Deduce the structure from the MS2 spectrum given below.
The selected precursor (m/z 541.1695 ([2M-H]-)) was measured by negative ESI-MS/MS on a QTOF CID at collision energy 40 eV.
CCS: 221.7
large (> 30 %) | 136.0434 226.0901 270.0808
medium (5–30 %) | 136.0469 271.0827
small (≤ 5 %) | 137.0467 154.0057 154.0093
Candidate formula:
C12H17NO4S
SMILES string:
Cc1ccc(C(=O)O)cc1S(=O)(=O)N(CC)CC
